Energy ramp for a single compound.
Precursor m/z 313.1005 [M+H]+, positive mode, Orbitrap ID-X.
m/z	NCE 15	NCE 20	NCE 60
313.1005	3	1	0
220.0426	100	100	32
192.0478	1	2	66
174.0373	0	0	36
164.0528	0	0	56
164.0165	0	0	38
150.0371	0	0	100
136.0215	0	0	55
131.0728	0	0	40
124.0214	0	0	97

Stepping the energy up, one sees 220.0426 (C11H10NO2S+) lose its lead to 150.0371 (C8H8NS+).
{"fragments": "220.0426 C11H10NO2S+; 192.0478 C10H10NOS+; 174.0373 C10H8NS+; 164.0528 C9H10NS+; 164.0165 C8H6NOS+; 150.0371 C8H8NS+; 136.0215 C7H6NS+; 131.0728 C9H9N+", "formula": "C17H16N2O2S", "smiles": "O=C(CC1CSc2ccccc2NC1=O)Nc1ccccc1"}
